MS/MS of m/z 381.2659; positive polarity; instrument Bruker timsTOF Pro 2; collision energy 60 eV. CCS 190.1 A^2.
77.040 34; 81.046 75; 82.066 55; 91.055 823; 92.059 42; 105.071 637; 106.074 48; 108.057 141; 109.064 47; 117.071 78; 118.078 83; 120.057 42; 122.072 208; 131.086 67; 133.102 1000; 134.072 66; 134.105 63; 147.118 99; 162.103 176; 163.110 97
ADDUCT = [M+H]+
CANDIDATE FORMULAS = C23H32N4O (+2.7 ppm), C19H37FO6 (+3.2 ppm), C23H40S2 (+3.9 ppm), C17H37ClN4O3 (+8.4 ppm); 28 CHNOPSFCl formulas within 10 ppm
FORMULA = C23H32N4O
FRAGMENTS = 162.103 C9H12N3+; 133.102 C10H13+; 122.072 C6H8N3+; 118.078 C9H10+; 117.071 C9H9+; 108.057 C5H6N3+; 105.071 C8H9+; 91.055 C7H7+
SMILES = c1nccnc1N1CCC(C(=O)NC(c2ccc(C(C)C)cc2)C(C)C)CC1
